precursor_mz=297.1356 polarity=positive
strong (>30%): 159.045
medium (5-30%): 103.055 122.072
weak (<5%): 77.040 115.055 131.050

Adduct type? [M+H]+. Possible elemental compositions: C16H16N4O2 (+3.4 ppm), C8H17F5N4O2 (+3.9 ppm), C13H20N4O2S (-8.0 ppm); 29 CHNOPSFCl formulas within 10 ppm. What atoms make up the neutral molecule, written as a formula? C16H16N4O2. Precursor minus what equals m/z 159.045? C6H10N4. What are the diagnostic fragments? 77.040 = phenyl. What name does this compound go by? N-[(4-cyclopropyl-4H-1,2,4-triazol-3-yl)methyl]-3-methyl-1-benzofuran-2-carboxamide. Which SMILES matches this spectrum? Cc1c(C(=O)NCc2nncn2C2CC2)oc2ccccc12. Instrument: Bruker timsTOF Pro 2. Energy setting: 40 eV. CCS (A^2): 173.9.
